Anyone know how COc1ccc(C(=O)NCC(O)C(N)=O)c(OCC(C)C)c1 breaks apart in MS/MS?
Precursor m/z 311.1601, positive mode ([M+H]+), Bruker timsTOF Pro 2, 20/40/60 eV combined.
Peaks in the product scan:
strong (>30%): 151.0397 [C8H7O3+] 207.1026 [C12H15O3+]
medium (5-30%): 95.0497 [C6H7O+] 108.0212 137.0603 [C8H9O2+] 149.0602 [C9H9O2+] 179.1073 [C11H15O2+]
weak (<5%): 121.0653 [C8H9O+] 123.0446 [C7H7O2+] 189.0919 [C12H13O2+]
CCS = 174.3
